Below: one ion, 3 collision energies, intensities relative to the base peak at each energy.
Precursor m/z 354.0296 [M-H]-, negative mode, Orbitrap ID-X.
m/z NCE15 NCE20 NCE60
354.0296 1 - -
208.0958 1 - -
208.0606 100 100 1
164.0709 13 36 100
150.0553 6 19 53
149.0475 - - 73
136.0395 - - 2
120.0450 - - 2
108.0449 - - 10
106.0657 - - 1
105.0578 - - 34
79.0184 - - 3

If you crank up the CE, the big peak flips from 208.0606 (C10H10NO4-) to 164.0709 (C9H10NO2-).
1. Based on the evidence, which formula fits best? C16H15Cl2NO4
2. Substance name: 4-(2,3-Dichlorophenyl)-5-(methoxycarbonyl)-2,6-dimethyl-1,4-dihydropyridine-3-carboxylic acid
3. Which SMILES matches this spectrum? Clc1cccc(C2C(C(=O)O)=C(C)NC(C)=C2C(=O)OC)c1Cl
